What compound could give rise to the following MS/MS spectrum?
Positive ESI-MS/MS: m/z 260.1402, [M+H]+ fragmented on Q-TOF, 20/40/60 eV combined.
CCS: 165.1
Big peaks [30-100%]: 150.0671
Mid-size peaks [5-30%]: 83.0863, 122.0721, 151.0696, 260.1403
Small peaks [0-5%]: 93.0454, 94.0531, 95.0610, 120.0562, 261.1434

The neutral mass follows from [M+H]+ as 260.1402 - 1.0073 = 259.1329 Da.
Of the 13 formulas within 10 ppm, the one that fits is C14H17N3O2 (+3.3 ppm, RDBE 8).
Reading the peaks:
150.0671 C7H8N3O+, loss of C7H10O
122.0721 C6H8N3+, loss of C8H10O2
95.0610 C5H7N2+, loss of C9H11NO2
94.0531 C5H6N2+, loss of C9H12NO2
83.0863 C6H11+, loss of C8H7N3O2
Possible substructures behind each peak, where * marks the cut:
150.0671 *N1CC(=O)Nc2cnccc21
95.0610 *Nc1cnccc1*
94.0531 *Nc1cnccc1*
83.0863 *C1CCCCC1
Everything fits O=C(C1CCCCC1)N1CC(=O)Nc2cnccc21, a C14H17N3O2 molecule.
